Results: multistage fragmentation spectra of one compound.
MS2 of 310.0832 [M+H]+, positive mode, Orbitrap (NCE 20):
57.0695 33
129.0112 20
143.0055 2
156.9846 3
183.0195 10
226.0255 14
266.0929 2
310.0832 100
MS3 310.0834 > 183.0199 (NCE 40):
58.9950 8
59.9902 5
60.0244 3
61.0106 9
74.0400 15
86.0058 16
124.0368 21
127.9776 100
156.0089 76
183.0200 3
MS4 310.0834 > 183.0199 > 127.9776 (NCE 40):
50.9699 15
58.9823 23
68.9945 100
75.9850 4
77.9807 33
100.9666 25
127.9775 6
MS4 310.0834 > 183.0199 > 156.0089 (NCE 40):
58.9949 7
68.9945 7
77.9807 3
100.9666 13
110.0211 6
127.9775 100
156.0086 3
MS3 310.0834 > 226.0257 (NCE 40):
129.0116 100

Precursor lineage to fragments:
C11H15F3N3O2S+ -(C6H9NO2)-> C5H6F3N2S+ -(C3H5N)-> C2HF3NS+
C11H15F3N3O2S+ -(C6H9NO2)-> C5H6F3N2S+ -(CHN)-> C4H5F3NS+
C11H15F3N3O2S+ -(C5H8O)-> C6H7F3N3OS+
What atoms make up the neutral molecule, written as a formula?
C11H14F3N3O2S
Please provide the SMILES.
CC(C)(C)C(=O)NC1(C(F)(F)F)N=C2SCCN2C1=O
Identify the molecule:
2,2-dimethyl-N-[5-oxo-6-(trifluoromethyl)-2,3,5,6-tetrahydroimidazo[2,1-b][1,3]thiazol-6-yl]propanamide
